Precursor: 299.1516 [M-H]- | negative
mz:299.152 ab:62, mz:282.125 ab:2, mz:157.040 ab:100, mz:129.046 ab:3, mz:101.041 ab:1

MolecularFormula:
C16H20N4O2
What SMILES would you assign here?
NC(=O)CC1CCCN(C(=O)Cc2n[nH]c3ccccc23)C1
MS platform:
Bruker timsTOF Pro 2
Collision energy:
20 eV
CCS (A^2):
165.0
